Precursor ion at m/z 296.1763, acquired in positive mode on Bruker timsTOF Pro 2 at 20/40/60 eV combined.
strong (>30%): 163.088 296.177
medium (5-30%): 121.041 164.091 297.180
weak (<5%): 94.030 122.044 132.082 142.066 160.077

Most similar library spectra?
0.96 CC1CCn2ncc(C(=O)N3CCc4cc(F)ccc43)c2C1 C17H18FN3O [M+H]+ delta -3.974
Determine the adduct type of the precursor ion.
[M+H]+
Possible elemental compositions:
C18H21N3O (+1.9 ppm), C15H22FN3O2 (-2.0 ppm), C16H26NO2P (-3.7 ppm), C12H23F2N3O3 (-5.8 ppm), C11H18FN9 (+7.1 ppm); 16 CHNOPSFCl formulas within 10 ppm
Molecular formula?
C18H21N3O
Identify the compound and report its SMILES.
C1CC(C)Cc2c(C(=O)N3CCc4cc(C)ccc43)cnn21
Best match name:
5-methyl-1-{5-methyl-4H,5H,6H,7H-pyrazolo[1,5-a]pyridine-3-carbonyl}-2,3-dihydro-1H-indole
